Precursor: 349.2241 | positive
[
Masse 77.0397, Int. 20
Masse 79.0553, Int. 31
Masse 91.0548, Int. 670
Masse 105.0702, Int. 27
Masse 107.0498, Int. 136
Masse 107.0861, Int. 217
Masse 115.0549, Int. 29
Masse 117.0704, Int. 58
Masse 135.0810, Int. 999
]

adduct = [M+H]+
neutral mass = 348.2161
formula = C18H28N4O3
groups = amide, tertiary amine, urea, benzene ring, piperazine
smiles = CCOc1ccccc1CN1CCN(C(=O)CNC(=O)NC)C(C)C1
instrument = Bruker timsTOF Pro 2
collision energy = 40 eV
ccs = 182.5
